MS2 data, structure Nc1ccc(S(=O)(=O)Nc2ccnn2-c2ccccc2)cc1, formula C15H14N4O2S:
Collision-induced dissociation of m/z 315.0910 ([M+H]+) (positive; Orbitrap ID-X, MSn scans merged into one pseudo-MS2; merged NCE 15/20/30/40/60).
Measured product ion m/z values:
# m/z;Abund;annotation
315.0906;100;C15H15N4O2S+
158.0711;51;C9H8N3+
92.0493;31;C6H6N+
160.0868;24;C9H10N3+
131.0602;21;
108.0442;16;
156.0113;13;C6H6NO2S+
65.0384;9;
